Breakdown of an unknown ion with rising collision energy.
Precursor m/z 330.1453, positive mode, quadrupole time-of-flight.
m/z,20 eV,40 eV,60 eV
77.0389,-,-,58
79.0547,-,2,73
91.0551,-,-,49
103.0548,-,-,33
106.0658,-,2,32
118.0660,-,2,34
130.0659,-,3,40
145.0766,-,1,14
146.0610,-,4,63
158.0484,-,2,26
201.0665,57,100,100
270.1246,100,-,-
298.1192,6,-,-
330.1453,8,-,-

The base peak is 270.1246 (C15H16N3O2+) when the collision energy is low and 201.0665 (C11H9N2O2+) when it is high.
ADDUCT: [M+H]+
FRAGMENTS: 270.1246 C15H16N3O2+, 201.0665 C11H9N2O2+, 158.0484 C9H6N2O+, 145.0766 C9H9N2+, 91.0551 C7H7+, 79.0547 C6H7+, 77.0389 C6H5+
FORMULA: C17H19N3O4
SMILES: N(C(=O)c1cc(=O)n(-c2ccc(C)cc2)[nH]1)C1(C(=O)OC)CCC1
